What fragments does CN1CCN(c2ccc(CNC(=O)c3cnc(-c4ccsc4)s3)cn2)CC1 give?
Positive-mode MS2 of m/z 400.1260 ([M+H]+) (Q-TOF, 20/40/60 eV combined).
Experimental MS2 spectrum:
133.077 <0.30> (C8H9N2+)
134.083 <0.18> (C8H10N2+)
165.978 <0.24> (C7H4NS2+)
190.134 <0.36> (C11H16N3+)
193.973 <0.12> (C8H4NOS2+)
343.069 <1.00> (C16H15N4OS2+)
345.066 <0.13>
400.127 <0.88> (C19H22N5OS2+)
